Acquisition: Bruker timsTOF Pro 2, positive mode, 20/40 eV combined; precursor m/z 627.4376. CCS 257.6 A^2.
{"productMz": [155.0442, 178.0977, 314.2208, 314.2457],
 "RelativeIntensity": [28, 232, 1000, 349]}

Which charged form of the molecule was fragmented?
[2M+H]+
So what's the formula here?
C19H27N3O
Structure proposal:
NC(=O)N1CCc2ccc(NC3CCC4(CCCC4)CC3)cc21
